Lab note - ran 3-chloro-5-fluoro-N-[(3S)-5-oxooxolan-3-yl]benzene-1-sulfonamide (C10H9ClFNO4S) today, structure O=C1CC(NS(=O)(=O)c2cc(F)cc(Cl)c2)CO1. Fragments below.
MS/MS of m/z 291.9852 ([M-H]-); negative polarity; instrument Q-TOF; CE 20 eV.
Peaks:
# dominant, above 30% of base peak
247.9955 [C9H8ClFNO2S-] 291.9849 [C10H8ClFNO4S-]
# intermediate, 5-30%
184.0330 192.9527 [C6H3ClFO2S-] 207.9636 [C6H4ClFNO2S-]
Collision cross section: 155.2
